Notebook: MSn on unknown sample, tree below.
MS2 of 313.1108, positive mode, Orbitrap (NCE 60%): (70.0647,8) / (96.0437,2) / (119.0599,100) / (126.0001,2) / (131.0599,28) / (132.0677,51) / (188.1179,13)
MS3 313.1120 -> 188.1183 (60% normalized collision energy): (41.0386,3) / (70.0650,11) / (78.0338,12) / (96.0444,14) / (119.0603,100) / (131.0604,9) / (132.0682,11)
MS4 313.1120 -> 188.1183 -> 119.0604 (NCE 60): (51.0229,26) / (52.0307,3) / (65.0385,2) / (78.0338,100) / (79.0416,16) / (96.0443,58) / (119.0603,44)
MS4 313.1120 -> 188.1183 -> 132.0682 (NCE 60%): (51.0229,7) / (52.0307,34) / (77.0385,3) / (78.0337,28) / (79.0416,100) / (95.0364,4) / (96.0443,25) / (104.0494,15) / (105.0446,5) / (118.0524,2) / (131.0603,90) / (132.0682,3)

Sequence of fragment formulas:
C16H17N4OS+ -(C5H3NOS)-> C11H14N3+ -(C4H7N)-> C7H7N2+
C16H17N4OS+ -(C5H3NOS)-> C11H14N3+ -(C3H6N)-> C8H8N2+
Adduct	[M+H]+
Formula	C16H16N4OS
Smiles	N(Cc1cnc2ccccn12)(C(=O)Nc1cccs1)C1CC1
